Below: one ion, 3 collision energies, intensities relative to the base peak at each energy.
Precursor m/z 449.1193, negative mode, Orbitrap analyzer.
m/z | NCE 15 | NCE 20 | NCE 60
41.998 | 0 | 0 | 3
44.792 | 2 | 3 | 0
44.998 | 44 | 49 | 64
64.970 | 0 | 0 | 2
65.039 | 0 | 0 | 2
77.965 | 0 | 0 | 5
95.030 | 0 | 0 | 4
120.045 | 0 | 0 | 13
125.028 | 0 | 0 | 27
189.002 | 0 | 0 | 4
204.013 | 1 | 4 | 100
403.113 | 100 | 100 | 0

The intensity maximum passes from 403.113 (C20H20FN2O4S-) at low energy to 204.013 (C10H6NO2S-) at high energy.
{"adduct": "[M+HCOO]-", "fragments": "403.113 C20H20FN2O4S-, 204.013 C10H6NO2S-, 120.045 C7H6NO-", "formula": "C20H21FN2O4S", "smiles": "N(C(=O)c1ccccc1)C1CC2CC1N(S(=O)(=O)c1cc(F)ccc1OC)C2"}
